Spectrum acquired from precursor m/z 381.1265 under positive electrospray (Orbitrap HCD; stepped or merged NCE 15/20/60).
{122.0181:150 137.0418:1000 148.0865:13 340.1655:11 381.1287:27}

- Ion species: [M+H]+
- Formula: C21H20N2O3S
- Key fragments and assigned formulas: 137.0418 C8H9S+; 122.0181 C7H6S+
- Proposed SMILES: C1COc2ccc(-c3ccc(=O)n(Cc4ccc(SC)cc4)n3)cc2OC1
